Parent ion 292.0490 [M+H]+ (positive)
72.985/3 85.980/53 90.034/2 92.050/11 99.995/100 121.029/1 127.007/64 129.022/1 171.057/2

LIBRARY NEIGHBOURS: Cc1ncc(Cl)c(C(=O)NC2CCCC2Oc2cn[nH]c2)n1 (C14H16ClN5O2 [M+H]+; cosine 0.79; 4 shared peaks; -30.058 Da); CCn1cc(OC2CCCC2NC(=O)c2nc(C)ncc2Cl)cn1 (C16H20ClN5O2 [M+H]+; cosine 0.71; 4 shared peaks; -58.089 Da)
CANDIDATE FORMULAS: C13H10ClN3O3 (+2.2 ppm), C8H11Cl2N7O (+5.2 ppm), C8H16ClF2N3S2 (-8.6 ppm); 51 CHNOPSFCl formulas within 10 ppm
FORMULA: C13H10ClN3O3
FRAGMENTS: 127.007 C5H4ClN2+; 92.050 C6H6N+
SMILES: Cc1ncc(Cl)c(C(=O)Nc2cccc(C(=O)O)c2)n1
INSTRUMENT: Bruker timsTOF Pro 2
COLLISION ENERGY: 60 eV
CCS: 165.8
